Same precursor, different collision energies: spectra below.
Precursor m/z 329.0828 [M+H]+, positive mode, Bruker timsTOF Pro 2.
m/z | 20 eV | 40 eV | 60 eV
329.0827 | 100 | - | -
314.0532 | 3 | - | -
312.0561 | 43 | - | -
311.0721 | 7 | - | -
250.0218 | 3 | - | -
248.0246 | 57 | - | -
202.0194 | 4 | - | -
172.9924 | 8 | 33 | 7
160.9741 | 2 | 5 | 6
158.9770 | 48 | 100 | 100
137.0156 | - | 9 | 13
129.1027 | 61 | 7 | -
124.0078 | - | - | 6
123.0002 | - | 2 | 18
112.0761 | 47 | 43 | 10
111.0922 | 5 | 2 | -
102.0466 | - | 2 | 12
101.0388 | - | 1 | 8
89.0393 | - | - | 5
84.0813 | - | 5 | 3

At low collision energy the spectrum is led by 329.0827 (C15H19Cl2N2O2+); at high energy, 158.9770 (C7H5Cl2+) takes over.
Q: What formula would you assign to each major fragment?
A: 312.0561 C15H16Cl2NO2+; 172.9924 C8H7Cl2+; 158.9770 C7H5Cl2+; 137.0156 C8H6Cl+; 129.1027 C6H13N2O+; 123.0002 C7H4Cl+; 112.0761 C6H10NO+; 102.0466 C8H6+
Q: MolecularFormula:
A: C15H18Cl2N2O2
Q: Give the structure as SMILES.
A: C(CC(=O)NC1CCC(=O)NC1C)c1ccc(Cl)cc1Cl
Q: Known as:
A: 3-(2,4-dichlorophenyl)-N-(2-methyl-6-oxopiperidin-3-yl)propanamide
